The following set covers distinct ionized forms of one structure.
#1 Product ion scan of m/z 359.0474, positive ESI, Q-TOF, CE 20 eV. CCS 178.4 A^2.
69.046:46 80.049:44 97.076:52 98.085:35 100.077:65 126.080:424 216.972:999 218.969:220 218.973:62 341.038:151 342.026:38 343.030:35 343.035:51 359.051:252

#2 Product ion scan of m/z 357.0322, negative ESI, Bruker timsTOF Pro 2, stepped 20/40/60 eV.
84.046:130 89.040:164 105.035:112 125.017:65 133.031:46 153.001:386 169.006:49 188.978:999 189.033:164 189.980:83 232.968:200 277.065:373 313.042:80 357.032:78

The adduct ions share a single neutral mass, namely 358.0401 from 359.0474 as [M+H]+; 358.0395 from 357.0322 as [M-H]-.
Formula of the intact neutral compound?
C14H15ClN2O5S
Peak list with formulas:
from the [M+H]+ precursor, 341.038 C14H14ClN2O4S+; 126.080 C6H10N2O+; 97.076 C5H9N2+; 80.049 C5H6N+; 69.046 C3H5N2+
Inferred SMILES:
CCc1onc(C)c1NS(=O)(=O)c1cc(Cl)c(C)c(C(=O)O)c1
